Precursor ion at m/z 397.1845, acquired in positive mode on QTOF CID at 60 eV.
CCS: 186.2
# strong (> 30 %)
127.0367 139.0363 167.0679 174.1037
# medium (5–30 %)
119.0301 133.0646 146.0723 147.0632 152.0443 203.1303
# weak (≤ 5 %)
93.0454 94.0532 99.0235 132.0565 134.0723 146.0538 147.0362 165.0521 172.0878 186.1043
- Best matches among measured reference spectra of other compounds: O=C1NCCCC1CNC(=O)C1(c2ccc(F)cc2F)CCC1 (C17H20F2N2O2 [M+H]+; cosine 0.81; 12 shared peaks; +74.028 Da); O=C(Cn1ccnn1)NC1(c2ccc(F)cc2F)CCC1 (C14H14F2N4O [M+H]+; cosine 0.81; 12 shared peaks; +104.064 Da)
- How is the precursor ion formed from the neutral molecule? [M+H]+
- Formula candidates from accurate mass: C15H28F4O7 (+0.3 ppm), C22H22F2N4O (+2.7 ppm), C13H26ClFN8O3 (-7.1 ppm); 102 CHNOPSFCl formulas within 10 ppm
- Which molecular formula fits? C22H22F2N4O
- Annotate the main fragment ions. 167.0679 C10H9F2+, 139.0363 C8H5F2+, 127.0367 C7H5F2+
- Annotated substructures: amide, benzene ring, pyridine, piperidine, aryl fluoride
- Proposed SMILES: c1c(F)ccc(C2(C(=O)N3CCCC(c4nnc5ccccn45)C3)CCC2)c1F
